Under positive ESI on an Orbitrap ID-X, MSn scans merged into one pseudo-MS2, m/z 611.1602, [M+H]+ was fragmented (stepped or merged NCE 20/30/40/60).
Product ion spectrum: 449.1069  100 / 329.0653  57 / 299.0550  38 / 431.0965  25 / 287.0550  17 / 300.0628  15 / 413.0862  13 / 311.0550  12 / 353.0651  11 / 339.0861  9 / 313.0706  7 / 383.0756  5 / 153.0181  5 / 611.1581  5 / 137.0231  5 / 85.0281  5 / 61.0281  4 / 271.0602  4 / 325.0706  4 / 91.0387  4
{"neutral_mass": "610.1534", "precursor_ion": "C27H31O16+", "fragments": "449.1069 C21H21O11+; 329.0653 C17H13O7+; 299.0550 C16H11O6+", "neutral_losses": "C6H10O5 (an anhydrohexose) to 449.1069", "diagnostic_ions": "153.0181 = flavonoid A-ring RDA ion (1,3A+)", "formula": "C27H30O16", "rdbe": "13", "class": "Phenylpropanoids and polyketides / Flavonoids", "np_class": "Shikimates and Phenylpropanoids; Flavonoids; Flavones", "groups": "phenol, alcohol, glycoside, benzene ring", "smiles": "O=c1cc(-c2ccc(O)c(O)c2)oc2c(C3OC(CO)C(O)C(O)C3OC3OC(CO)C(O)C(O)C3O)c(O)cc(O)c12", "name": "2''-O-beta-L-galactopyranosylorientin"}
